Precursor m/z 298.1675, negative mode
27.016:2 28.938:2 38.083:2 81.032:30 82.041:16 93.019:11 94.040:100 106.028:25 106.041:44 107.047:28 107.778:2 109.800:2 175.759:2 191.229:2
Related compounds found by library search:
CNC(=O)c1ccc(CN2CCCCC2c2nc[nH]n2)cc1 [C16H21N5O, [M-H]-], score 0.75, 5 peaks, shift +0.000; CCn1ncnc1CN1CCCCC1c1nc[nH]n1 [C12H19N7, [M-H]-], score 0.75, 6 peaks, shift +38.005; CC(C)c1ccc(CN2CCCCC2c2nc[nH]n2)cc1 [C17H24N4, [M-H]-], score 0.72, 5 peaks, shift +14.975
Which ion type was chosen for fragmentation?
[M-H]-
Possible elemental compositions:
C16H21N5O (+0.6 ppm), C15H25NO5 (+5.0 ppm), C10H23F2N5O3 (-7.1 ppm); 17 CHNOPSFCl formulas within 10 ppm
Molecular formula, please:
C16H21N5O
Compound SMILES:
Cc1cccc(CNC(=O)CN2CCCC2c2nnc[nH]2)c1
Give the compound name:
N-[(3-methylphenyl)methyl]-2-[2-(4H-1,2,4-triazol-3-yl)pyrrolidin-1-yl]acetamide
Which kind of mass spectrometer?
Bruker timsTOF Pro 2
Which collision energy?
60 eV
Collision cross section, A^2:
181.9
